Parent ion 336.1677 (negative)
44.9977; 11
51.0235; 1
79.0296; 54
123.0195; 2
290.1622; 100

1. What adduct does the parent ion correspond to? [M+HCOO]-
2. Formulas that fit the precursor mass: C14H21N5O2 (-0.1 ppm), C14H29NOS2 (+1.5 ppm), C11H22FN5O3 (-4.0 ppm), C9H21F4N5O (+4.4 ppm), C13H25NO6 (+4.5 ppm); 6 CHNOPSFCl formulas within 5 ppm
3. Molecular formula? C14H21N5O2
4. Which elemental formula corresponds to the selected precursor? C15H22N5O4-
5. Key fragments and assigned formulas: 290.1622 C14H20N5O2-; 79.0296 C4H3N2-
6. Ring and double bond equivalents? 7
7. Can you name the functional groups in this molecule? amide, tertiary amine, piperidine
8. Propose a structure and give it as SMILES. CN(C)C(=O)CN1CCC(NC(=O)c2ccnnc2)CC1
9. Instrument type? Orbitrap ID-X
10. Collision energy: merged NCE 15/20/60
